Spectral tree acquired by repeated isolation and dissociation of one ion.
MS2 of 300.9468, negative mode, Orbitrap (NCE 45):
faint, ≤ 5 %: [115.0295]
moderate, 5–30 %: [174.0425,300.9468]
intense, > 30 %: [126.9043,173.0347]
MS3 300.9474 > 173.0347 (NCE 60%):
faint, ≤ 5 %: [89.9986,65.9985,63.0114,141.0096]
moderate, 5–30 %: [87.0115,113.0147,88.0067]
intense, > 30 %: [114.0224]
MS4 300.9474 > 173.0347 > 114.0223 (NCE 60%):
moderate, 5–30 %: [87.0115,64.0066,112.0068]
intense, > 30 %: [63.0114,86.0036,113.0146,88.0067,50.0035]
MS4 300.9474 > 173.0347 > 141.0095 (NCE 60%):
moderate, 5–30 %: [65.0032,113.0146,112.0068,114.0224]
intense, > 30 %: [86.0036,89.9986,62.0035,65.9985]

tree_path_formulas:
C9H6IN2O2- -(HI)-> C9H5N2O2- -(C2H3O2)-> C7H2N2-
C9H6IN2O2- -(HI)-> C9H5N2O2- -(CH4O)-> C8HN2O-
Q: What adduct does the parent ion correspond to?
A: [M-H]-
Q: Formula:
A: C9H7IN2O2
Q: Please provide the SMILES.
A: COC(=O)c1ccc2n[nH]c(I)c2c1
